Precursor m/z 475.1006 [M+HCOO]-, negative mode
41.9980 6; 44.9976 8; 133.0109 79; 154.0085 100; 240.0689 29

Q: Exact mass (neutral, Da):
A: 430.1021
Q: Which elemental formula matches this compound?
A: C21H22N2O4S2
Q: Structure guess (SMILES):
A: O=C(NCCc1ccc(S(=O)(=O)N2CCOCC2)cc1)c1cc2ccccc2s1
Q: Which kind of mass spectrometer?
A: Orbitrap ID-X
Q: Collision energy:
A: 60% (normalized)
